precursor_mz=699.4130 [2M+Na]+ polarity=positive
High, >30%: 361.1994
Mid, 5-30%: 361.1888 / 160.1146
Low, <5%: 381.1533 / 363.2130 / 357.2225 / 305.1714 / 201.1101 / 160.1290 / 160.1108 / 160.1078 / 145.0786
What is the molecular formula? C20H26N4O
Any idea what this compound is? 4-(dimethylamino)-N-methyl-N-(1-phenylpiperidin-3-yl)pyridine-2-carboxamide
Resolved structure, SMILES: CN(C)c1ccnc(C(=O)N(C)C2CCCN(c3ccccc3)C2)c1
Instrument: Bruker timsTOF Pro 2
CE: 60 eV
Collision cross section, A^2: 269.9
